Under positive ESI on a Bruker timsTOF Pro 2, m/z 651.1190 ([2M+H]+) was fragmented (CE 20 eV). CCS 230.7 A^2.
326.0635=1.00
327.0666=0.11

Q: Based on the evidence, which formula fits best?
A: C13H15N3O3S2
